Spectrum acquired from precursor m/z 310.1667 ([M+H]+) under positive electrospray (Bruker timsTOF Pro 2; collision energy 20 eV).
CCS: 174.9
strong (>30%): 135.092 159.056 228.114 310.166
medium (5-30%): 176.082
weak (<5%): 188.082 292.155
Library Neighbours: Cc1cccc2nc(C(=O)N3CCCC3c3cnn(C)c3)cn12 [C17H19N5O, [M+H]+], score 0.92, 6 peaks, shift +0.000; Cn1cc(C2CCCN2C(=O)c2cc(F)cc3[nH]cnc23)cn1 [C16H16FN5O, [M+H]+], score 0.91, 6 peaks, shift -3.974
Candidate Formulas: C9H21ClFN9 (+0.6 ppm), C17H19N5O (+1.5 ppm), C14H20FN5O2 (-2.2 ppm), C13H27NO5S (-5.1 ppm); 21 CHNOPSFCl formulas within 10 ppm
Formula: C17H19N5O
Fragments: 228.114 C13H14N3O+, 188.082 C10H10N3O+, 176.082 C9H10N3O+, 159.056 C9H7N2O+, 135.092 C8H11N2+
Name: 1-methyl-4-(1-{7-methylimidazo[1,2-a]pyridine-2-carbonyl}pyrrolidin-2-yl)-1H-pyrazole
Smiles: Cc1ccn2cc(C(=O)N3CCCC3c3cnn(C)c3)nc2c1
